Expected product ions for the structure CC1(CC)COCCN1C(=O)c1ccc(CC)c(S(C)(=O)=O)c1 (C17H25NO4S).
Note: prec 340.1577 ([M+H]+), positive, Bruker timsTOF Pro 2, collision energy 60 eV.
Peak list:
77.0387 32
78.0465 27
79.0539 16
91.0544 44
103.0544 56
104.0622 100
105.0335 10
119.0493 10
120.0571 11
122.0185 31
130.0290 10
130.0655 16
131.0495 45
136.0525 11
147.0682 21
150.0136 14
151.0215 23
163.0510 9
174.0916 80
211.0427 44
